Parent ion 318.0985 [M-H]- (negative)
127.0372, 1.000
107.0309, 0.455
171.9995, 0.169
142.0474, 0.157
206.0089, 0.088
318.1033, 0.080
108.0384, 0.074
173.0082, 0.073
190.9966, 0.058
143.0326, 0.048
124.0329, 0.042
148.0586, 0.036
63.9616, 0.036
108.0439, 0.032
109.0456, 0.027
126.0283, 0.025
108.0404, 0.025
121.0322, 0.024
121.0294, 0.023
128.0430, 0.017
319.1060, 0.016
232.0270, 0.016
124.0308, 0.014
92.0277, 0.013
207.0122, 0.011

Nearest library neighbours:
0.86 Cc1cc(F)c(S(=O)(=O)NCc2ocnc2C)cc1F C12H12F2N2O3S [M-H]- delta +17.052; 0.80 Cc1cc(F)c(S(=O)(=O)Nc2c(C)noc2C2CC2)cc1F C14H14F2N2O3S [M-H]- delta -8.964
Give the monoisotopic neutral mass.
319.1054
Formula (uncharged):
C14H19F2NO3S
Can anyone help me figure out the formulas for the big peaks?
206.0089 C7H6F2NO2S-; 173.0082 C7H6FO2S-; 171.9995 C7H5FO2S-; 127.0372 C7H5F2-; 108.0384 C7H5F-
Which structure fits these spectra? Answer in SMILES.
Cc1cc(F)c(S(=O)(=O)NC(C)CC2CCOC2)cc1F
Which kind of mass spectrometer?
Bruker timsTOF Pro 2
Which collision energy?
40 eV
CCS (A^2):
169.4
